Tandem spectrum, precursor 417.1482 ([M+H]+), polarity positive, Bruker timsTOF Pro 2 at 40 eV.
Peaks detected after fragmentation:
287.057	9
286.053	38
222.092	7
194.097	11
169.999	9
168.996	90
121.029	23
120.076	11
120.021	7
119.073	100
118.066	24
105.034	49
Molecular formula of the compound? C21H24N2O5S
Inferred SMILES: CC(C)(C)NC(=O)COC(=O)c1cccc(S(=O)(=O)N2CCc3ccccc32)c1
